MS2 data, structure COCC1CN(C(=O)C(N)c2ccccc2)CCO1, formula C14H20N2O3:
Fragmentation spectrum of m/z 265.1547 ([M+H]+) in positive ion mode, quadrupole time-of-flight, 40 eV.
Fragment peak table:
77.0395 [6]; 79.0553 [20]; 91.0548 [100]; 98.0610 [3];
100.0763 [3]; 103.0549 [4]; 105.0705 [34]; 106.0660 [61];
115.0546 [3]; 117.0580 [3]; 117.0705 [9]; 129.0780 [3];
132.0818 [5]; 132.1026 [5]; 135.0810 [5]; 146.0969 [7];
147.0809 [6]; 175.0999 [5]; 188.1076 [6]; 220.1341 [42]
Ion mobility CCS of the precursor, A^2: 160.6
